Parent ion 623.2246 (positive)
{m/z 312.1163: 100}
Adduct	[2M+H]+
Neutral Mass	311.1081
Formula	C14H15F2N3O3
Instrument	Bruker timsTOF Pro 2
Collision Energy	20 eV
Ccs	235.7
